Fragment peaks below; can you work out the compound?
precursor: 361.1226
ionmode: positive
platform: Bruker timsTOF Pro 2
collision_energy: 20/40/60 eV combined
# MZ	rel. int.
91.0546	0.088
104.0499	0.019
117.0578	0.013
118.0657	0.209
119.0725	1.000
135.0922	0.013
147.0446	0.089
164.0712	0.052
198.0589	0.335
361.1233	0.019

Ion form [M+H]+; neutral M computed as 361.1226 - 1.0073 = 360.1153.
A 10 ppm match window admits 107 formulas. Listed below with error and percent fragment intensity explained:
C11H20N8O2S2 +0.7 ppm, 100%
C13H15F3N6O3 -1.2 ppm, 100%
C16H14F2N6O2 +1.9 ppm, 100%
C18H20N2O4S +2.6 ppm, 100%
Fragment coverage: C18H20N2O4S equals C11H20N8O2S2. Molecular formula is C18H20N2O4S (+2.6 ppm, RDBE 10).
Identify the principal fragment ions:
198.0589 C9H12NO2S+, loss of C9H9NO2
164.0712 C9H10NO2+, loss of C9H11NO2S
147.0446 C9H7O2+, loss of C9H14N2O2S
119.0725 C8H9N+, loss of C10H12NO4S
118.0657 C8H8N+, loss of C10H13NO4S
91.0546 C7H7+, loss of C11H14N2O4S; benzyl/tropylium
Annotation: CC(NC(=O)c1ccc2c(c1)COC2)c1ccccc1NS(C)(=O)=O, C18H20N2O4S
